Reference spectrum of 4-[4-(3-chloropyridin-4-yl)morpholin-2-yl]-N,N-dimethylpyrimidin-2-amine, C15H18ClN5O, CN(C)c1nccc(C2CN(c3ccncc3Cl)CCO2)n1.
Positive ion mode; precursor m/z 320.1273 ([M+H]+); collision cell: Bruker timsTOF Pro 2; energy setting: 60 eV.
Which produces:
78.0345|26
92.0497|55
93.0571|20
97.0764|20
113.0031|54
114.0108|32
119.0611|48
122.0712|35
124.0875|36
127.0187|100
128.0137|19
128.0260|76
139.0061|26
155.0372|71
170.0717|26
197.0837|18
CCS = 172.2
